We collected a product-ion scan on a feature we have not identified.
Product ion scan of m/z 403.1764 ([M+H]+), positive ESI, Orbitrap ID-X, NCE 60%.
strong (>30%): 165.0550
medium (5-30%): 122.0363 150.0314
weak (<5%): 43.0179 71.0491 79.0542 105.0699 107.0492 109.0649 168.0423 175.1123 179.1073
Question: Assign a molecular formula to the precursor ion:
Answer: C22H27O7+
Question: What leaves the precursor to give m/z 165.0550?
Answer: C13H18O4
Question: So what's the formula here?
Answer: C22H26O7
Question: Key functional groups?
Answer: ester, ketone, phenol, alcohol, methoxy, benzene ring
Question: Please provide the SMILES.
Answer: CCCC1=CC2=C(CO1)C(=O)C(C)(O)C(OC(=O)c1c(C)cc(OC)cc1O)C2
